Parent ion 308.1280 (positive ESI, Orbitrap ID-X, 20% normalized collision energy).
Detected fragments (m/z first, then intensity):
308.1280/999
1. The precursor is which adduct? [M+H]+
2. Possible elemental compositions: C19H17NO3 (-0.4 ppm), C9H15F2N7O3 (+0.9 ppm), C7H17F4N7S (+1.6 ppm); 20 CHNOPSFCl formulas within 5 ppm
3. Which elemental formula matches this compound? C19H17NO3
